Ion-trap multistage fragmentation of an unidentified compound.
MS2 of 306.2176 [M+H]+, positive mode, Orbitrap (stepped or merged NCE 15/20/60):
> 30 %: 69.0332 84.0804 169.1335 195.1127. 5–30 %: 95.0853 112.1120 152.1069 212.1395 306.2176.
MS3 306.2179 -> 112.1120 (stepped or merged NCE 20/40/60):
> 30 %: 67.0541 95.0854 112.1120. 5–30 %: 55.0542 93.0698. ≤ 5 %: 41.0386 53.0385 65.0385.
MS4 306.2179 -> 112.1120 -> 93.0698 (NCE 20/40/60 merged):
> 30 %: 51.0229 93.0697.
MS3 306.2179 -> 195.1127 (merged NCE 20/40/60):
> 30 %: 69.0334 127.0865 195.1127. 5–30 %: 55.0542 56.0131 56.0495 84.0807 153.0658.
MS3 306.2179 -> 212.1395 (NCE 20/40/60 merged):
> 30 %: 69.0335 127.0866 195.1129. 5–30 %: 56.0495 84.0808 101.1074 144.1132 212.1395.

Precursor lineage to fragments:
C17H28N3O2+ -(C10H14N2O2)-> C7H14N+ -(H5N)-> C7H9+
C17H28N3O2+ -(C7H13N)-> C10H15N2O2+
C17H28N3O2+ -(C7H10)-> C10H18N3O2+
Question: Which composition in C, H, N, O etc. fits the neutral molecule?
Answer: C17H27N3O2
Question: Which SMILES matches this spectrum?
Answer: C(NC(=O)NC1CCN(C(=O)C2CC2)CC1)C1=CCCCC1
